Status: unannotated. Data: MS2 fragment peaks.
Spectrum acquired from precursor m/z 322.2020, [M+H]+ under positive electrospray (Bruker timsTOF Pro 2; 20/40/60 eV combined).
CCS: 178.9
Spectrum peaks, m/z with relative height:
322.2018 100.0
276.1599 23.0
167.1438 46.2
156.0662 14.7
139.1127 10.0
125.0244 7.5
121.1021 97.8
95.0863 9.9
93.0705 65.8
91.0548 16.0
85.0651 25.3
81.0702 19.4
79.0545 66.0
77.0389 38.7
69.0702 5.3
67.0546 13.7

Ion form [M+H]+; neutral M computed as 322.2020 - 1.0073 = 321.1947.
Searched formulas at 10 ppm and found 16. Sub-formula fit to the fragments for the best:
C11H27N7O2S +0.1 ppm, 86%
C18H27NO4 +2.2 ppm, 100%
C16H29F2NOS +2.9 ppm, 88%
C12H28N5O3P +5.4 ppm, 86%
C16H24FN5O -5.5 ppm, 90%
Result: C18H27NO4 explains the most MS/MS signal at +2.2 ppm, RDBE 6.
So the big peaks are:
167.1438 C11H19O+, loss of C7H9NO3
121.1021 C9H13+, loss of C9H15NO4
93.0705 C7H9+, loss of C11H19NO4
79.0545 C6H7+, loss of C12H21NO4
77.0389 C6H5+, loss of C12H23NO4
Candidate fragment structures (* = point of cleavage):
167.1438 *C1CC(OCC)C12CCCCC2
121.1021 *C1CC(*)C12CCCCC2
79.0545 *C1(*)CCCCC1
Structure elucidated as CCOC1CC(N(C)Cc2cc(=O)c(O)co2)C12CCCCC2; its formula is C18H27NO4.
